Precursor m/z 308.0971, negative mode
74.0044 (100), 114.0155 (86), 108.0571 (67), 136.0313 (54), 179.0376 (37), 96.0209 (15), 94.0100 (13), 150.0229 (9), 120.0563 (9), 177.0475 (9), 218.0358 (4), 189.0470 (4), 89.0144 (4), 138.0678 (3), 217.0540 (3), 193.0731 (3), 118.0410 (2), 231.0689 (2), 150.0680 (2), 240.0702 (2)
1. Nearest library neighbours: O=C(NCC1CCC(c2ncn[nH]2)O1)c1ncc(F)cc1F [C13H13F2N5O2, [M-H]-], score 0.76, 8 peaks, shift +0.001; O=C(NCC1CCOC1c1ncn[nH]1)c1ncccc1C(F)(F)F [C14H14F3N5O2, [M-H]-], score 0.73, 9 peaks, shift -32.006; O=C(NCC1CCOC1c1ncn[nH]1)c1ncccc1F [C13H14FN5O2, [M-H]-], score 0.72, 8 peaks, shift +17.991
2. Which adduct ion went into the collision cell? [M-H]-
3. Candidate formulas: C13H13F2N5O2 (+2.1 ppm), C17H21Cl2N (-2.4 ppm), C6H18F3N7S2 (+8.6 ppm); 41 CHNOPSFCl formulas within 10 ppm
4. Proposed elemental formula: C13H13F2N5O2
5. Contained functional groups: amide; pyridine; aryl fluoride
6. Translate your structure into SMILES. O=C(NCC1CCOC1c1ncn[nH]1)c1ncc(F)cc1F
7. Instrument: Bruker timsTOF Pro 2
8. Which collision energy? 40 eV
9. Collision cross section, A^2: 167.8
